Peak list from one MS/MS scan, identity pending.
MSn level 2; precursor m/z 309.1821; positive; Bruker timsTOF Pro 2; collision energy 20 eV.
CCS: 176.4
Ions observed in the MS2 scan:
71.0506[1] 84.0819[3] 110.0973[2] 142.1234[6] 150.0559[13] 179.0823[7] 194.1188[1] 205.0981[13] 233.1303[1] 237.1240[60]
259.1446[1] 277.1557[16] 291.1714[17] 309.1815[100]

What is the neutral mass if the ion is [M+H]+? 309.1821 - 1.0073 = 308.1748 Da.
Exam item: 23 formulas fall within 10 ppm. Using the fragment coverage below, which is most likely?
C9H24N8O2S +1.7 ppm, 94%
C16H24N2O4 +3.9 ppm, 98%
C11H25ClN6O2 +6.7 ppm, 74%
C10H25N6O3P +7.3 ppm, 85%
C9H21FN8O3 +9.0 ppm, 84%
The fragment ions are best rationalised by C16H24N2O4 (delta +3.9 ppm, RDBE 6).
So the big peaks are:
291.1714 C16H23N2O3+, loss of water (H2O)
277.1557 C15H21N2O3+, loss of methanol (CH4O)
237.1240 C12H17N2O3+, loss of C4H8O
205.0981 C11H13N2O2+, loss of C5H12O2
179.0823 C9H11N2O2+, loss of C7H14O2
150.0559 C8H8NO2+, loss of C8H17NO2
142.1234 C8H16NO+, loss of C8H9NO3
84.0819 C5H10N+, loss of C11H15NO4
Putative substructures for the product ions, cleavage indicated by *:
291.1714 *C(COC)CN(CC(*)(C)C)C(=O)c1coc(C2CCC2)n1
277.1557 *CC1CN(C(=O)c2coc(C3CCC3)n2)CC(C)(C)O1
150.0559 *C(=O)c1coc(C2CCC2)n1
With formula C16H24N2O4, the structure that explains the spectrum is COCC1CN(C(=O)c2coc(C3CCC3)n2)CC(C)(C)O1.
